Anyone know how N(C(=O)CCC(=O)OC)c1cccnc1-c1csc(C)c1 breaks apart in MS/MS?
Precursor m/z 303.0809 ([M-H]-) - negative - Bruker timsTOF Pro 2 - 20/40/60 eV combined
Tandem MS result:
    m/z: 117.044 ab: 5
    m/z: 155.060 ab: 7
    m/z: 188.040 ab: 4
    m/z: 213.066 ab: 13
    m/z: 225.049 ab: 14
    m/z: 227.066 ab: 100
    m/z: 253.044 ab: 21
    m/z: 271.054 ab: 25
Ion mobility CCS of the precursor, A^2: 174.3
